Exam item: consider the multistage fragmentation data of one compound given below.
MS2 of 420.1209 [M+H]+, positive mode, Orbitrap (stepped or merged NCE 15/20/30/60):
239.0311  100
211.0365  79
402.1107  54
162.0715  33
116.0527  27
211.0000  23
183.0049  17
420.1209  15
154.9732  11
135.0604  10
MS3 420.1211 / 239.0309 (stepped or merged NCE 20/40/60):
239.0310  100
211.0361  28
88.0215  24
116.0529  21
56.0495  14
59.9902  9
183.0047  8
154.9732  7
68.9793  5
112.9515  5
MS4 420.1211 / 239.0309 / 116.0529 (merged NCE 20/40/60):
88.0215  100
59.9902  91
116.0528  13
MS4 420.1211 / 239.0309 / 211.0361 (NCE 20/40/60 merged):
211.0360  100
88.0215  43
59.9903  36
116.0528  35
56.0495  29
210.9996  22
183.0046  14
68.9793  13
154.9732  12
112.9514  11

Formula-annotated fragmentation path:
C20H23FN3O2S2+, minus C10H12FNO gives C10H11N2OS2+, minus CO gives C9H11N2S2+
formula: C20H22FN3O2S2
smiles: CCN(CC)c1nc2sc(C(=O)N3CCC(O)(c4ccc(F)cc4)C3)cc2s1
